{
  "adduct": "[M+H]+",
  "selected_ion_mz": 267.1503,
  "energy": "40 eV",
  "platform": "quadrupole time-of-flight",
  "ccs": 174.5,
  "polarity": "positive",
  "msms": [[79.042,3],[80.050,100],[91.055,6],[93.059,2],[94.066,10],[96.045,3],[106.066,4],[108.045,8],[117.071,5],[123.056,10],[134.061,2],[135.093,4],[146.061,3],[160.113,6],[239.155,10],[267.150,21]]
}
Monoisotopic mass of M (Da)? 266.1419. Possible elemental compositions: C14H19FN2O2 (-0.1 ppm), C15H23O2P (-2.0 ppm), C7H19FN8S (-2.7 ppm), C17H18N2O (+4.2 ppm); 14 CHNOPSFCl formulas within 10 ppm. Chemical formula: C17H18N2O. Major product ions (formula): 239.155 C16H19N2+, 160.113 C11H14N+, 123.056 C6H7N2O+, 117.071 C9H9+, 108.045 C6H6NO+, 94.066 C6H8N+, 91.055 C7H7+, 80.050 C5H6N+. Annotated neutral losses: CO (carbon monoxide) to 239.155. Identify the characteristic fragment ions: 91.055 = benzyl/tropylium. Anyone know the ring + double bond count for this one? 10. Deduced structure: O=C(c1ccncc1)N1CCC(c2ccccc2)CC1.
